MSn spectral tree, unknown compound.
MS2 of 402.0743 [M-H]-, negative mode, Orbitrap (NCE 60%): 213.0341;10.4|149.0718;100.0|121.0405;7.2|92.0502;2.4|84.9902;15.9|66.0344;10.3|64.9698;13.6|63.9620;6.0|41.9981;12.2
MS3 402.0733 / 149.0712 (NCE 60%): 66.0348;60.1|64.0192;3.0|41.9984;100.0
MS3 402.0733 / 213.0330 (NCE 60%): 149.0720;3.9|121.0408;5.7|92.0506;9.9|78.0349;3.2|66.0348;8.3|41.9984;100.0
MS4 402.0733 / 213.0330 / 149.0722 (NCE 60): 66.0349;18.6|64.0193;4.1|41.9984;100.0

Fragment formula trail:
C16H15F3N3O4S-, minus C8H6F3NO3S gives C8H9N2O-
C16H15F3N3O4S-, minus C8H6F3NO gives C8H9N2O3S-, minus O2S gives C8H9N2O-
Q: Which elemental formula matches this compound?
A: C16H16F3N3O4S
Q: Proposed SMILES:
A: O=C1NCCCn2cc(S(=O)(=O)NCc3ccc(OC(F)(F)F)cc3)cc21
Q: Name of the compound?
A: 1-OXO-N-{[4-(TRIFLUOROMETHOXY)PHENYL]METHYL}-1H,2H,3H,4H,5H-PYRROLO[1,2-A][1,4]DIAZEPINE-8-SULFONAMIDE
